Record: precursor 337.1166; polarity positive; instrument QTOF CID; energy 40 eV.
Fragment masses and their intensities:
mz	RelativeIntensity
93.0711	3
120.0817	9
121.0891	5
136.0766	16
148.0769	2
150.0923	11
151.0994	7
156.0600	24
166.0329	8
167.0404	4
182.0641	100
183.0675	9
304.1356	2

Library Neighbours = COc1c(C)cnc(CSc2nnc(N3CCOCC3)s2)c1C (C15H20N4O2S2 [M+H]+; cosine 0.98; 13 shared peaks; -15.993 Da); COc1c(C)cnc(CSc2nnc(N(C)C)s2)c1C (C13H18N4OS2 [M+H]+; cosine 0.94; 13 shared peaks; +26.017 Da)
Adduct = [M+H]+
Formula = C15H20N4OS2
Fragments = 182.0641 C9H12NOS+; 156.0600 C6H10N3S+; 136.0766 C8H10NO+
Groups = methoxy; thioether; pyridine; pyrrolidine
Smiles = COc1c(C)cnc(CSc2nnc(N3CCCC3)s2)c1C
